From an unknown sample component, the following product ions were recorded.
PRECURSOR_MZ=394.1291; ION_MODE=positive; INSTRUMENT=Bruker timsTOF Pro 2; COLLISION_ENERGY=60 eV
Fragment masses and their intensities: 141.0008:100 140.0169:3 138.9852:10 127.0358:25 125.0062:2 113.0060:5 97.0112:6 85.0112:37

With [M+H]+ as the ion type, we get M = 394.1291 - 1.0073 = 393.1218.
Formula: C20H21F2NO3S, +2.0 ppm, RDBE 10 (one of 137 candidates at 10 ppm).
Annotated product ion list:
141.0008 C6H5O2S+, loss of C14H17F2NO
140.0169 C6H6NOS+, loss of C14H16F2O2
138.9852 C6H3O2S+, loss of C14H19F2NO
127.0358 C7H5F2+, loss of C13H17NO3S
113.0060 C5H5OS+, loss of C15H17F2NO2
97.0112 C5H5S+, loss of C15H17F2NO3
These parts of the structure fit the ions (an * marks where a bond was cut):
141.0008 *Cc1ccsc1C(=O)O
138.9852 *Cc1ccsc1C(=O)O
127.0358 *Cc1ccc(F)cc1F
113.0060 *C(=O)c1sccc1*
Hence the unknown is O=C(O)c1sccc1CN1C2CCC1CC(O)(Cc1ccc(F)cc1F)C2, corresponding to C20H21F2NO3S.
